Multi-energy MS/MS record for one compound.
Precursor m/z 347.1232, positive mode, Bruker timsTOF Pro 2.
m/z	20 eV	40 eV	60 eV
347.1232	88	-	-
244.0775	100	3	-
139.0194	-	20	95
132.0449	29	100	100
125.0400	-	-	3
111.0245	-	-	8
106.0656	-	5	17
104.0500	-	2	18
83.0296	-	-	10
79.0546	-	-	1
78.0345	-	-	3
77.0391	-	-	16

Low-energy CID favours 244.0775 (C14H11FNO2+), whereas high-energy CID favours 132.0449 (C8H6NO+).
- Which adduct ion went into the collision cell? [M+H]+
- Peak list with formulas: 244.0775 C14H11FNO2+, 139.0194 C7H4FO2+, 132.0449 C8H6NO+, 106.0656 C7H8N+, 104.0500 C7H6N+, 77.0391 C6H5+
- Assigned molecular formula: C18H19FN2O2S
- Elucidated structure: O=C(Nc1ccccc1CN1CCSCC1)c1ccc(O)cc1F
